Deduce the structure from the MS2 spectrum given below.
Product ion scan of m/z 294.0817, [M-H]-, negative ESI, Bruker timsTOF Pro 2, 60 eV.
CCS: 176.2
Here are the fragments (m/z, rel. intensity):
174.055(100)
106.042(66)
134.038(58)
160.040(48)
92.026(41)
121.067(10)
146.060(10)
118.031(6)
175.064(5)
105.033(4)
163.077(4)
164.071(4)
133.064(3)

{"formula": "C14H17NO4S", "name": "3-(4-ethoxybenzamido)thiolane-3-carboxylic acid", "smiles": "CCOc1ccc(C(=O)NC2(C(=O)O)CCSC2)cc1"}
